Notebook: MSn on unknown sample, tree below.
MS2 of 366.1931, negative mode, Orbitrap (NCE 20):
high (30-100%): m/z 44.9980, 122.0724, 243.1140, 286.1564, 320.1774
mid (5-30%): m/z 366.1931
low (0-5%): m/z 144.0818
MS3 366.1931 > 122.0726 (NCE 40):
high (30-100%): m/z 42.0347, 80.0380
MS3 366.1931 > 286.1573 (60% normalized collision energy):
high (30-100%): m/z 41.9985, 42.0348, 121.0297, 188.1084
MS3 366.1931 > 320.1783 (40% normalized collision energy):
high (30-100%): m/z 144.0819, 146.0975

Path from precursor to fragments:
C20H24N5O2- -(C14H16N2O2)-> C6H8N3-
C20H24N5O2- -(C4H4N2)-> C16H20N3O2-
C20H24N5O2- -(H2N2O)-> C20H22N3O-
Adduct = [M-H]-
Formula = C20H25N5O2
Smiles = O=C(NCc1ccc(C(=O)N2CCCCC2)cc1)N1CCn2cncc2C1
